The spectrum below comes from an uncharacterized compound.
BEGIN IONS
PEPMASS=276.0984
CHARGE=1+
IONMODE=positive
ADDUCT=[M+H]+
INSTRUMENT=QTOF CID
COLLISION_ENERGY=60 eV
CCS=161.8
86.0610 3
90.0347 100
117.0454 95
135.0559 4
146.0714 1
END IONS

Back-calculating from [M+H]+, 276.0984 - 1.0073 yields a neutral mass of 275.0911 Da.
Taking C13H13N3O4 from the 30 candidates at 10 ppm (+1.9 ppm error, RDBE 9).
Breaking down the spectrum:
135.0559 C7H7N2O+, loss of C6H7NO3
117.0454 C7H5N2+, loss of C6H9NO4
90.0347 C6H4N+, loss of C7H10N2O4
Bond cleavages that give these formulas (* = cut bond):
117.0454 *c1ccc(C#N)c(C)n1
90.0347 *c1ccc(*)c(C)n1
Note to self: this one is Cc1nc(C(=O)N2CCOCC2C(=O)O)ccc1C#N, C13H13N3O4.
